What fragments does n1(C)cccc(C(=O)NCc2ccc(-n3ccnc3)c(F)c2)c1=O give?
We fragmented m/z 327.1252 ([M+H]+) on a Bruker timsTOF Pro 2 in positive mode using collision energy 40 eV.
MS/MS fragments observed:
110.060 <10> 136.040 <100> 148.057 <27> 175.067 <88> 190.078 <18> 191.085 <15> 218.073 <83> 327.125 <73>
Ion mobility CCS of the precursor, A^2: 185.8
